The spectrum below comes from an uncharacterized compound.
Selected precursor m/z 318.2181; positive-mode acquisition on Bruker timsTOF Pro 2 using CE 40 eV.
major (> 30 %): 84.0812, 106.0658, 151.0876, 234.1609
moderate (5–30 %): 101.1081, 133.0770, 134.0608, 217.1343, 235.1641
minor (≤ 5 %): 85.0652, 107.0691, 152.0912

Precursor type [M+H]+; M(neutral) = 318.2181 - 1.0073 = 317.2108 Da.
Only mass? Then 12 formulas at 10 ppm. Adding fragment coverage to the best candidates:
C11H27N9S -0.6 ppm, 38%
C18H27N3O2 +1.6 ppm, 94%
C11H24FN9O +6.4 ppm, 85%
C16H26F3N3 +9.3 ppm, 65%
Top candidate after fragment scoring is C18H27N3O2 at +1.6 ppm with RDBE 7.
Main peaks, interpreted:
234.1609 C13H20N3O+, loss of C5H8O
217.1343 C13H17N2O+, loss of C5H11NO
151.0876 C8H11N2O+, loss of C10H17NO
134.0608 C8H8NO+, loss of C10H20N2O
133.0770 C8H9N2+, loss of C10H19NO2
106.0658 C7H8N+, loss of C11H20N2O2
101.1081 C5H13N2+, loss of C13H15NO2
84.0812 C5H10N+, loss of C13H18N2O2; tetrahydropyridinium (piperidine type)
Substructure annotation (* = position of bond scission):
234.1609 *N1CCC(NC(=O)CCc2ccncc2)CC1
217.1343 *CCC(CC*)NC(=O)CCc1ccncc1
151.0876 *NC(=O)CCc1ccncc1
134.0608 *C(=O)CCc1ccncc1
Answer: N-[1-(3-methylbutanoyl)piperidin-4-yl]-3-(pyridin-4-yl)propanamide; C18H27N3O2; CC(C)CC(=O)N1CCC(NC(=O)CCc2ccncc2)CC1
